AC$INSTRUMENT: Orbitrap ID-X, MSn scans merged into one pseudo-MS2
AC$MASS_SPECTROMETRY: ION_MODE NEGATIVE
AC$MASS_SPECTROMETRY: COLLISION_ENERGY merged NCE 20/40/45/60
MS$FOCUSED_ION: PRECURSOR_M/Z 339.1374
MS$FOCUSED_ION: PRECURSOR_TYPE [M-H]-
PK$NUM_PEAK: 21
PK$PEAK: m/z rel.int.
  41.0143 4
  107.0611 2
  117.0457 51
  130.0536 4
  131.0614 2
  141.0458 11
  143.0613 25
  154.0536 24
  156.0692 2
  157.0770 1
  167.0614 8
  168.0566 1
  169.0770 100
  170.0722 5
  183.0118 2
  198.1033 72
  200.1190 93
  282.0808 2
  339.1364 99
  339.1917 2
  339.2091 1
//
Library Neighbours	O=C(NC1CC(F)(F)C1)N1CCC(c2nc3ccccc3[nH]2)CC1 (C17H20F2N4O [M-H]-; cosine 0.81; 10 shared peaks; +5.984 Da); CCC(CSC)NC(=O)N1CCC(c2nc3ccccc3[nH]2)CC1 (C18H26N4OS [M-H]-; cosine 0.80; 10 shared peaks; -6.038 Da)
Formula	C19H21ClN4
Precursor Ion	C19H20ClN4-
Groups	secondary amine, aniline nitrogen, benzene ring, piperidine, aryl chloride
Smiles	Clc1cccc(CN=C2Nc3ccccc3NC23CCNCC3)c1
Name	Liproxstatin-1
